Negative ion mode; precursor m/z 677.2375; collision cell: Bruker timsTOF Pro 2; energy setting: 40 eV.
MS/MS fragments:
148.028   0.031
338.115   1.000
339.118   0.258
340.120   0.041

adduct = [2M-H]-
formula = C18H17N3O4
fragments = 338.115 C18H16N3O4-
